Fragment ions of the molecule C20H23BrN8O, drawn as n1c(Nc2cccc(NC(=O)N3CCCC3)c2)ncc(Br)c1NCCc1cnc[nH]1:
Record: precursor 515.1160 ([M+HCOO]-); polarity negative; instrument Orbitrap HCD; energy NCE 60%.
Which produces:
strong (>30%): 78.918 [Br-] 158.036 303.983 [C11H7BrN5O-]
medium (5-30%): 318.110 [C16H12N7O-]
